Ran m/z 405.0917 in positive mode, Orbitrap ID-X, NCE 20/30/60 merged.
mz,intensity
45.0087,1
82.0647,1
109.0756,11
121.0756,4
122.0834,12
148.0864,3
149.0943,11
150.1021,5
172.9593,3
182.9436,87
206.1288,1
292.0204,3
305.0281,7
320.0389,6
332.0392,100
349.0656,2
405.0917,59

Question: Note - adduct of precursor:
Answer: [M+H]+
Question: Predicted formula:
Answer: C18H21BrN4O2
Question: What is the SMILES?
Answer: CCC(=O)NCc1nc2c(n1C)CN(C(=O)c1cccc(Br)c1)CC2
Question: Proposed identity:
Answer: N-{[5-(3-BROMOBENZOYL)-3-METHYL-3H,4H,5H,6H,7H-IMIDAZO[4,5-C]PYRIDIN-2-YL]METHYL}PROPANAMIDE
